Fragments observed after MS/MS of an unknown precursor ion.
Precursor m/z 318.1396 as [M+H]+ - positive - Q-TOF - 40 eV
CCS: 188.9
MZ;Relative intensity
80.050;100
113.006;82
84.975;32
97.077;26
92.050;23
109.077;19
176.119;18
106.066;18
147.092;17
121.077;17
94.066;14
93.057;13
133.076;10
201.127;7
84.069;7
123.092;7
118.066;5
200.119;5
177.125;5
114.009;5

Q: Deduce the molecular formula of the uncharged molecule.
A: C15H19N5OS
Q: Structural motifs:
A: amide; tertiary amine; pyridine; piperazine
Q: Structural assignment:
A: n1nc(CC)c(C(=O)N2CCN(Cc3ccncc3)CC2)s1
